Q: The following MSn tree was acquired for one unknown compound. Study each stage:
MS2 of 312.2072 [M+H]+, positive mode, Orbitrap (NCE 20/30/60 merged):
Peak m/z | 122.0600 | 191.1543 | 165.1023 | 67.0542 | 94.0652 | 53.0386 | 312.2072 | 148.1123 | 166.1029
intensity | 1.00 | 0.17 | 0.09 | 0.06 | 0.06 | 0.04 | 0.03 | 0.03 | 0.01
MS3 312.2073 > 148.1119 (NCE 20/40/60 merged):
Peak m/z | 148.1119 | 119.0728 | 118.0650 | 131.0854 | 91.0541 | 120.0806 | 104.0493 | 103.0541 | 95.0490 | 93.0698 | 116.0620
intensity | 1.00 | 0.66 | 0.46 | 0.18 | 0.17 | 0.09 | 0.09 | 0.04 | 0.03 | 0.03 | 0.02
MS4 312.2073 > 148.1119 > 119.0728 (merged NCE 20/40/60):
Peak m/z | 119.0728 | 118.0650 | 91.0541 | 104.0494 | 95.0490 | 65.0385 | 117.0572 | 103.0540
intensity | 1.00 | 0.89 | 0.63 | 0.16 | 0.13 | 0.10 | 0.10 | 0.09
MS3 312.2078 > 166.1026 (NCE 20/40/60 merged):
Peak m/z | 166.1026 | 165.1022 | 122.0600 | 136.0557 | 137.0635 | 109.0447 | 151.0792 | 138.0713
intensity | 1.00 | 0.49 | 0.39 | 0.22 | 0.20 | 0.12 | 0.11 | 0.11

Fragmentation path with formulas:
C19H26N3O+ -(C9H12N2O)-> C10H14N+ -(C2H5)-> C8H9N+
formula	C19H25N3O
smiles	c1cc(CC)ccc1C1CN(C(=O)c2cc(C)[nH]c2C)CCN1
